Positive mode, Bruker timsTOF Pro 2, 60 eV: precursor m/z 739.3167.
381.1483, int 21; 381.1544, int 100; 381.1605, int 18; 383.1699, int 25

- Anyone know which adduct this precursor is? [2M+Na]+
- So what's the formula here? C18H22N4O4
- RDB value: 10
